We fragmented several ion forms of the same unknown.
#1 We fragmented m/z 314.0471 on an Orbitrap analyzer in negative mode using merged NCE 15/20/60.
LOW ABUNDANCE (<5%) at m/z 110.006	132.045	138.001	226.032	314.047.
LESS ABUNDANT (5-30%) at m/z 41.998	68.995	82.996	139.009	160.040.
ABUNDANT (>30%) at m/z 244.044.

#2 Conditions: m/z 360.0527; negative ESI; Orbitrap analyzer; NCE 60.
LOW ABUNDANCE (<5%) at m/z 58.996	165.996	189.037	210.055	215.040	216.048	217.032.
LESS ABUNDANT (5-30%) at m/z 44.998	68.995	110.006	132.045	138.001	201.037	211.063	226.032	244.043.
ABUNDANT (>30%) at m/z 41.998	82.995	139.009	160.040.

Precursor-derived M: 315.0544 from 314.0471 as [M-H]-; 315.0545 from 360.0527 as [M+HCOO]-.
formula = C14H12F3NO2S
fragments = from the [M-H]- precursor, 244.044 C13H10NO2S-, 160.040 C9H6NO2-, 139.009 C6H5NOS-, 68.995 CF3-, 41.998 CNO-
smiles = O=C(NCC(O)(c1ccccc1)C(F)(F)F)c1ccsc1
